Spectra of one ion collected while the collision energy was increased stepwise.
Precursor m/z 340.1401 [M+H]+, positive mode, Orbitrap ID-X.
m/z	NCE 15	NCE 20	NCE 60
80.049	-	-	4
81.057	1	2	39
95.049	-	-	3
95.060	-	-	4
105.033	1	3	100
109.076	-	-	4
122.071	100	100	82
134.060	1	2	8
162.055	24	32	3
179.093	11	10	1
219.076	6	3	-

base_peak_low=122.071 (C6H8N3+); base_peak_high=105.033 (C7H5O+)
- What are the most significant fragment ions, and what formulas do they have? 179.093 C8H11N4O+, 162.055 C9H8NO2+, 122.071 C6H8N3+, 105.033 C7H5O+, 81.057 C5H7N+
- Which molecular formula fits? C17H17N5O3
- SMILES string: c1ccccc1C(=O)NCC(=O)NCc1nc(-c2cccn2C)no1
